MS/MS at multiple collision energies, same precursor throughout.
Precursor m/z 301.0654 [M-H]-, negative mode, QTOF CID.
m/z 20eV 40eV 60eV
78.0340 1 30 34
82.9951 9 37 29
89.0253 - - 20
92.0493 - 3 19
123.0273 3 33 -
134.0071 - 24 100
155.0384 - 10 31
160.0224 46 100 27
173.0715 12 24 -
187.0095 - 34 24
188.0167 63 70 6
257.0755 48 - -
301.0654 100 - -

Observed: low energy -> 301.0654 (C15H13N2O3S-) base peak; high energy -> 134.0071 (C7H4NS-) base peak.
1. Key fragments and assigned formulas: 257.0755 C14H13N2OS-, 173.0715 C10H9N2O-, 160.0224 C9H6NS-, 155.0384 C10H5NO-, 134.0071 C7H4NS-, 123.0273 C7H7S-, 92.0493 C6H6N-, 82.9951 C4H3S-
2. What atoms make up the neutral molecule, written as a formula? C15H14N2O3S
3. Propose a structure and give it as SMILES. O=C(O)c1cccc(C(=O)N2CCCC2c2cccs2)n1
